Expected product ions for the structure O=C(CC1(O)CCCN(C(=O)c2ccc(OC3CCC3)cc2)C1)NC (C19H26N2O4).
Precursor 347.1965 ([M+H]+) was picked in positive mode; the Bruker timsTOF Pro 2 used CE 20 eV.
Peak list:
[82.065, 36] [96.081, 65] [121.029, 142]
[155.119, 1000] [175.076, 980] [329.186, 184]
[347.197, 497]
Ion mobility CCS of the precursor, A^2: 188.8
